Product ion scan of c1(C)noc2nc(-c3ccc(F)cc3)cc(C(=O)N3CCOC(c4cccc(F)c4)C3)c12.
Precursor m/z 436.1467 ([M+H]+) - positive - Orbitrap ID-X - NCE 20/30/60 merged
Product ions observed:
436.147	35
298.099	66
283.088	50
257.072	100
255.056	15
239.061	13
202.065	18
170.040	10
161.034	11
108.044	16
106.028	10
78.033	16
